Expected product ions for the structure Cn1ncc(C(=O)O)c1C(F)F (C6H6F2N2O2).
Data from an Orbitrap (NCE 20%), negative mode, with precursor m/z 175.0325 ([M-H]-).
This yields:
- tall (> 30 %): 131.0423 [C5H5F2N2-]
- medium (5–30 %): 175.0322 [C6H5F2N2O2-], 111.0361 [C5H4FN2-], 64.0188 [C4H2N-]
- short (≤ 5 %): 117.0267 [C4H3F2N2-], 91.0298 [C5H3N2-], 84.0251
